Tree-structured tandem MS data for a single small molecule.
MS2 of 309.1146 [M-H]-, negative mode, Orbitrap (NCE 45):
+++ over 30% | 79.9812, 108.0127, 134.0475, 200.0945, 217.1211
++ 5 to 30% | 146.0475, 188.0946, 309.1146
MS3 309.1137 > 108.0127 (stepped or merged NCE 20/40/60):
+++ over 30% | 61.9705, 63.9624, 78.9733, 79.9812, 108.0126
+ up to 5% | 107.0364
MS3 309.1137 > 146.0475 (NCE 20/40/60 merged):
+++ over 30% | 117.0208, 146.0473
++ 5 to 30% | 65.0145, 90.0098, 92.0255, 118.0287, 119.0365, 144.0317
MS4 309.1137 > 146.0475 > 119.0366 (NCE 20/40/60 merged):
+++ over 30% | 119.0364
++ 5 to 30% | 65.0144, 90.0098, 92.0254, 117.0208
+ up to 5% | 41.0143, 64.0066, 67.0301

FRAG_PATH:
C12H17N6O2S- -(C10H11N5)-> C2H6NO2S-
C12H17N6O2S- -(C6H13NO2S)-> C6H4N5- -(CHN)-> C5H3N4-
State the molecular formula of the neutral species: C12H18N6O2S. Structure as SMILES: CCS(=O)(=O)NC1CCN(c2ncnc3nc[nH]c23)CC1.
